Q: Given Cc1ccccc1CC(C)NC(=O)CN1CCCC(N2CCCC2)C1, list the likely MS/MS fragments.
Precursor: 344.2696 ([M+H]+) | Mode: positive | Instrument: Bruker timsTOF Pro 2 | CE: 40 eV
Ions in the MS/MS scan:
96.081 100
273.197 36
105.070 20
112.076 16
133.102 8
124.076 6
243.186 6
98.097 4
141.103 4
84.081 3
172.113 3
162.129 2
